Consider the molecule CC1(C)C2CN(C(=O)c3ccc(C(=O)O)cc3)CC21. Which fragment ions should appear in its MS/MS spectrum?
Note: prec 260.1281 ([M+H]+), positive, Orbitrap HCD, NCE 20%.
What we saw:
[m/z 95.085; relInt 27 / m/z 105.033; relInt 2 / m/z 149.023; relInt 100 / m/z 166.050; relInt 7 / m/z 178.050; relInt 31 / m/z 260.128; relInt 52]
